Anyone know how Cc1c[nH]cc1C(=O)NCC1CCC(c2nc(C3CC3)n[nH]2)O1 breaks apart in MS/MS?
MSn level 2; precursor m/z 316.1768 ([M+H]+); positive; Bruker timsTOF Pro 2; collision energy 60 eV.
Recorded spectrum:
108.0450 [100], 148.0876 [20], 80.0497 [17], 110.0718 [14]
174.1032 [12], 162.1032 [8], 136.0875 [6], 81.0461 [5]
150.1031 [5], 82.0653 [5], 192.1137 [5], 95.0606 [3]
100.0761 [3], 122.0716 [3]
CCS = 175.5
